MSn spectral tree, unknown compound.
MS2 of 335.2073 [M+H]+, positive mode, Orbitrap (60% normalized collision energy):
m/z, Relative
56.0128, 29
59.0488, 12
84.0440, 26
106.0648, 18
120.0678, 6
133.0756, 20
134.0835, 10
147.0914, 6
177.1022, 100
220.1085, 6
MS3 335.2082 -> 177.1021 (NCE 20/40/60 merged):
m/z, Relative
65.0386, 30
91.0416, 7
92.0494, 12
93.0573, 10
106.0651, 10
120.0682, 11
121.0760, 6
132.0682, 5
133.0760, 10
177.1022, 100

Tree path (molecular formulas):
C17H27N4O3+ -(C7H14N2O2)-> C10H13N2O+
What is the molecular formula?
C17H26N4O3
Output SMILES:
c1(CNC(=O)N2CC(C)OCC2C)cccc(N2CCOCC2)n1
